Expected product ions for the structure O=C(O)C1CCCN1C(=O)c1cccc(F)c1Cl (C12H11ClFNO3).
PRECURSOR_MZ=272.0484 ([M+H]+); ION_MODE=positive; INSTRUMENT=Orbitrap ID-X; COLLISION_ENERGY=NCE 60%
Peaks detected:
[70.0648, 6]
[108.9837, 3]
[111.0238, 4]
[128.9901, 4]
[147.0006, 8]
[155.0006, 6]
[156.9850, 100]
